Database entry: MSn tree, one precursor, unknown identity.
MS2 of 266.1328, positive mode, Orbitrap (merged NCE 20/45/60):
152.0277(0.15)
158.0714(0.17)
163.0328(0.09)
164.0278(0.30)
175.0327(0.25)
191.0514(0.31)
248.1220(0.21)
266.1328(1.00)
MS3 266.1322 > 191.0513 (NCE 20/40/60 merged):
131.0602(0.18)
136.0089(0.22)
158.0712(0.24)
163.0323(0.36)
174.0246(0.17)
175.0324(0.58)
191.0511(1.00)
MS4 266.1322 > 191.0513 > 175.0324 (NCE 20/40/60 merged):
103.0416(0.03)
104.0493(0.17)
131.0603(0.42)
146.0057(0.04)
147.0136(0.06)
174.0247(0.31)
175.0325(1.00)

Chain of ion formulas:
C13H20N3OS+ -(C4H11O)-> C9H9N3S+ -(H2N)-> C9H7N2S+
What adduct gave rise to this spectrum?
[M+H]+
Determine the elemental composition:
C13H19N3OS
SMILES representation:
CC(C)(C)CC(O)CNc1ncnc2ccsc12
